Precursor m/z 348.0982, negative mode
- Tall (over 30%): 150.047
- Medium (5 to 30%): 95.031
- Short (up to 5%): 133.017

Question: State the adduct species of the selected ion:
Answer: [M+HCOO]-
Question: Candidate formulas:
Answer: C13H14ClN7 (+0.3 ppm), C13H13F4N3O (+1.7 ppm), C10H20ClF2N3OS (+5.4 ppm), C8H14FN9OS (-8.6 ppm); 45 CHNOPSFCl formulas within 10 ppm
Question: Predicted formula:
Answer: C13H13F4N3O
Question: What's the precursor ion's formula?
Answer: C14H14F4N3O3-
Question: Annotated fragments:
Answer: 150.047 C7H5FN3-
Question: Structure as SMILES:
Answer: CC(C)(CC(=O)Nc1n[nH]c2cc(F)ccc12)C(F)(F)F
Question: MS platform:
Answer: Bruker timsTOF Pro 2
Question: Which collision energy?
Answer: 60 eV
Question: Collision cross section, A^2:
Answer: 177.7
